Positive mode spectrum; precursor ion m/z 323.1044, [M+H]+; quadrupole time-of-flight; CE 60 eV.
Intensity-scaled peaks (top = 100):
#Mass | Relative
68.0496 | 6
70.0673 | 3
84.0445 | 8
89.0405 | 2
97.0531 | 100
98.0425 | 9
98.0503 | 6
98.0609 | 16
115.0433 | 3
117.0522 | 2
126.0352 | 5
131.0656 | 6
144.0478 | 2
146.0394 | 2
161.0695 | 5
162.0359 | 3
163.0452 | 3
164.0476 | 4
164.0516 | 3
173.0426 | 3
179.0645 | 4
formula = C15H15FN2O5
smiles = Cc1nc(C)c(C(=O)Nc2ccc(OC(C)C(=O)O)c(F)c2)o1
